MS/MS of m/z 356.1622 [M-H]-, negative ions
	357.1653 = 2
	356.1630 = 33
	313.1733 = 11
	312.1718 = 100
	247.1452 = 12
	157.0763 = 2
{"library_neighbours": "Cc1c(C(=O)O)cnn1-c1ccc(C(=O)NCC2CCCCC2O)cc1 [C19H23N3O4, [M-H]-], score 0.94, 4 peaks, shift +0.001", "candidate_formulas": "C19H23N3O4 (+1.7 ppm), C18H26F2NO2P (+7.2 ppm), C16H33ClFNS2 (-9.0 ppm); 55 CHNOPSFCl formulas within 10 ppm", "formula": "C19H23N3O4", "smiles": "Cc1c(C(=O)O)cnn1-c1ccc(C(=O)NC(C)C2CCOCC2)cc1", "instrument": "Bruker timsTOF Pro 2", "collision_energy": "20 eV", "ccs": "208.5"}
